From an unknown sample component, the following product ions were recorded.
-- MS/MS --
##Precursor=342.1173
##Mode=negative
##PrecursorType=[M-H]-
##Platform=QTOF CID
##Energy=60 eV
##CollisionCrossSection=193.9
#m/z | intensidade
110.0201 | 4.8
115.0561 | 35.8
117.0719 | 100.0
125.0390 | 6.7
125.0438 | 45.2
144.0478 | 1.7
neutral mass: 343.1242
formula: C19H21NO3S
rdbe: 10
smiles: CCc1sc(C(=O)N2CC(C(=O)O)C(c3ccccc3)C2)cc1C
